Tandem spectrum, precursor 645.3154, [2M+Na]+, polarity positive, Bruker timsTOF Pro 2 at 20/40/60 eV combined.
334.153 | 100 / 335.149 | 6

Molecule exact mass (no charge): 311.1634
From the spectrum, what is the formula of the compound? C18H21N3O2
Parent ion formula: C36H42N6NaO4+
Annotate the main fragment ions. 334.153 C18H21N3NaO2+
